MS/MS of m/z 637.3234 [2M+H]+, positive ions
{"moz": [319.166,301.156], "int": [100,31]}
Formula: C17H22N2O4
Fragments: 319.166 C17H23N2O4+; 301.156 C17H21N2O3+
Smiles: CC(C)C1C(=O)NCCN1C(=O)CCc1ccc(C(=O)O)cc1
Instrument: Bruker timsTOF Pro 2
Collision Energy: 20 eV
Ccs: 238.3
